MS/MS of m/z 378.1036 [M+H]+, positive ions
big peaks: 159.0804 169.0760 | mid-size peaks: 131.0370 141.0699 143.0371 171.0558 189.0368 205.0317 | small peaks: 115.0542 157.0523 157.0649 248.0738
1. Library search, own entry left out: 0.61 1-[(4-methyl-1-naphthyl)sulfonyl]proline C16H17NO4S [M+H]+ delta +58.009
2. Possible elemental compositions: C18H20ClN3O2S (-0.4 ppm), C15H23NO6S2 (-0.9 ppm), C10H15F4N5O6 (+1.3 ppm), C12H24FNO7S2 (-4.0 ppm), C14H18F6NO2P (-4.3 ppm); 63 CHNOPSFCl formulas within 5 ppm
3. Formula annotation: C18H20ClN3O2S
4. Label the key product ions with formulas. 205.0317 C11H9O2S+, 143.0371 C6H8ClN2+, 141.0699 C11H9+
5. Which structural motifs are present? sulfonamide, benzene ring, pyrazole, aryl chloride
6. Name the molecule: N-[2-(4-chloro-3,5-dimethyl-1H-pyrazol-1-yl)ethyl]-6-methyl-2-naphthalenesulfonamide
7. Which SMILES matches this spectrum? Cc1ccc2cc(S(=O)(=O)NCCn3nc(C)c(Cl)c3C)ccc2c1
8. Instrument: Orbitrap ID-X
9. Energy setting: NCE 45
